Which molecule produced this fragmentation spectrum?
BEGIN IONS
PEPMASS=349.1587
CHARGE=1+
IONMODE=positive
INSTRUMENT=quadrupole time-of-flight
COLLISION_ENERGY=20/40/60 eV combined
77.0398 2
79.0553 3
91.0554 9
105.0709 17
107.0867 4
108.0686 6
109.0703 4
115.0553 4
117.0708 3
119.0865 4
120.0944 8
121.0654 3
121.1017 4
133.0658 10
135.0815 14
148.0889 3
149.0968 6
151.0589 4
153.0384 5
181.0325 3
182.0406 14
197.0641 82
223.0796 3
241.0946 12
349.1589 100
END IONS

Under [M+H]+, neutral M equals 349.1587 - 1.0073 = 348.1514 Da.
Taking C18H24N2O3S from the 67 candidates at 10 ppm (+1.9 ppm error, RDBE 8).
Fragment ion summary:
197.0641 C10H13O2S+, loss of C8H12N2O
182.0406 C9H10O2S+, loss of C9H15N2O
135.0815 C9H11O+, loss of C9H14N2O2S
133.0658 C9H9O+, loss of C9H16N2O2S
105.0709 C8H9+, loss of C10H16N2O3S
Bond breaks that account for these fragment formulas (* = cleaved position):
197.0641 *c1cc(C)c(C(C)C)cc1S(*)(=O)=O
135.0815 *c1cc(*)c(OCC)cc1C
133.0658 *c1cc(*)c(OCC)cc1C
Record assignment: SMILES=c1(OCC)cc(C)c(C(C)C)cc1S(=O)(=O)Nc1ncccc1C; formula=C18H24N2O3S
